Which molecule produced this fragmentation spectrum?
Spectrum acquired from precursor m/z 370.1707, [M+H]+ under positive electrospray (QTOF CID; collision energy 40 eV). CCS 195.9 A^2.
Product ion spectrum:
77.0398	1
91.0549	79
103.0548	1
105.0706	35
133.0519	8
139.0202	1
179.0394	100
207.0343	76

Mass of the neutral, [M+H]+ basis: 370.1707 - 1.0073 = 369.1634 Da
Mass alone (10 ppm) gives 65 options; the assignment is C19H23N5OS, error +3.0 ppm, RDBE 11.
So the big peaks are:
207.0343 C8H7N4OS+, loss of C11H17N
179.0394 C7H7N4S+, loss of C12H17NO
133.0519 C6H5N4+, loss of C13H19NOS
105.0706 C8H9+, loss of C11H15N5OS
91.0549 C7H7+, loss of C12H17N5OS; benzyl/tropylium
Parts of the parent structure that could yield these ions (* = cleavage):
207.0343 *C(=O)CSc1ncnc2c1cnn2C
179.0394 *CSc1ncnc2c1cnn2C
133.0519 *c1ncnc2c1cnn2C
105.0706 *CC(*)c1ccccc1
Structure: CC(C)CC(NC(=O)CSc1ncnc2c1cnn2C)c1ccccc1 (C19H23N5OS).
